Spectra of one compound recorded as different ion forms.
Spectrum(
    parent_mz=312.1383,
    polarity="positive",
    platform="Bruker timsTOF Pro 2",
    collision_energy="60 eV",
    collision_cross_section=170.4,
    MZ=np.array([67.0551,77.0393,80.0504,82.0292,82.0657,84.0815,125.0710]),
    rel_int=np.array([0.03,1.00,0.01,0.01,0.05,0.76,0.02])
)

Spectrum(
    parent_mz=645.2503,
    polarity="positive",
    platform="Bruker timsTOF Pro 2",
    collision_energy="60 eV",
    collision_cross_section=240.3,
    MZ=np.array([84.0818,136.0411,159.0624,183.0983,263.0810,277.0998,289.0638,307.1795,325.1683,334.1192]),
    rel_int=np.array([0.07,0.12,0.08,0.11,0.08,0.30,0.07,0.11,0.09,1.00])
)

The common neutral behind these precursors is 311.1310 from 312.1383 as [M+H]+; 311.1305 from 645.2503 as [2M+Na]+.
{"formula": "C14H21N3O3S", "fragments": "from the [M+H]+ precursor, 84.0815 C5H10N+; 82.0657 C5H8N+; 77.0393 C6H5+", "smiles": "CCNC(=O)N1CCCC(NS(=O)(=O)c2ccccc2)C1", "name": "3-benzenesulfonamido-N-ethylpiperidine-1-carboxamide"}
